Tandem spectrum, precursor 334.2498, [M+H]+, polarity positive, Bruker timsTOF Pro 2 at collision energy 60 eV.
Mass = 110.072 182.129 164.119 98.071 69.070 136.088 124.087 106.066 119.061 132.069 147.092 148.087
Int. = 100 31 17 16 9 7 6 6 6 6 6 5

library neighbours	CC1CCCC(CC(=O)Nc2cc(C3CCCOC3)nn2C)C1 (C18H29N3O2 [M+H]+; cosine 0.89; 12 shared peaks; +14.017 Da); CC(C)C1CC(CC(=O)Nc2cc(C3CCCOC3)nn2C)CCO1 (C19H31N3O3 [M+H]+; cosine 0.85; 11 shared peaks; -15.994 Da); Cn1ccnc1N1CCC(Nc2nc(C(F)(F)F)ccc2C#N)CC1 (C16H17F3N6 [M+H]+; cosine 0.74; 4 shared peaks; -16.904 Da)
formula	C19H31N3O2
smiles	O=C(CC1CCCC(C)(C)C1)Nc1cc(C2CCCOC2)nn1C
